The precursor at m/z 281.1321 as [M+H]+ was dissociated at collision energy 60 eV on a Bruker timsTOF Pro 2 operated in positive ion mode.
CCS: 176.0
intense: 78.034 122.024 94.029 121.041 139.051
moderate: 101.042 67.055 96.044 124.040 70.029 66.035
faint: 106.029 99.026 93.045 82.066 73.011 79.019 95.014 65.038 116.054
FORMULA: C14H20N2O2S
SMILES: CC(C)Oc1ccc(C(=O)NC2CCSCC2)cn1
